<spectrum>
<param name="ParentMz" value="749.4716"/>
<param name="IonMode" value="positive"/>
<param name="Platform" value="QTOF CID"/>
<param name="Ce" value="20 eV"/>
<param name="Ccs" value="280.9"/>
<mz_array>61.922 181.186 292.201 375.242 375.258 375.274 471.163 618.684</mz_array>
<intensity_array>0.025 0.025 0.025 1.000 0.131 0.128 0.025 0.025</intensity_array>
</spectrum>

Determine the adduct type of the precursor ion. [2M+H]+. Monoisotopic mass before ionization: 374.2318. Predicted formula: C20H30N4O3. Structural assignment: CCOCC1CCCN(C(=O)CCc2c(C)nc3c(c2C)c(=O)[nH]n3C)C1.
